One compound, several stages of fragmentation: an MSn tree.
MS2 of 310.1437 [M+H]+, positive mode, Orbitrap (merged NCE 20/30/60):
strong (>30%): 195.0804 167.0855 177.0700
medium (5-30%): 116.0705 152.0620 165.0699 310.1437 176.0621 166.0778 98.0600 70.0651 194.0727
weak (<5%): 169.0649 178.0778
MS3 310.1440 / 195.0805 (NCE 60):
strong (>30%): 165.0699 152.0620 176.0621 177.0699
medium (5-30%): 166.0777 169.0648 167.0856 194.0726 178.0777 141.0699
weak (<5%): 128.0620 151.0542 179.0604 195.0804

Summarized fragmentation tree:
C19H20NO3+, minus C5H9NO2 gives C14H11O+
Give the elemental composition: C19H19NO3. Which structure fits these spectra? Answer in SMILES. O=C(O)C1CCN(C(=O)C2CC2c2ccc3ccccc3c2)C1.
